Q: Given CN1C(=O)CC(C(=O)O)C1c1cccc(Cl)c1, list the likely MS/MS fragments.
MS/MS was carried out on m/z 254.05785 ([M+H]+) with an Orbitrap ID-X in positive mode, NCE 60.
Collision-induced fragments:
+++, 30-100%	58.02857; 116.06189; 149.01522
++, 5-30%	115.05410; 142.04133; 151.03089; 154.04178; 177.01025
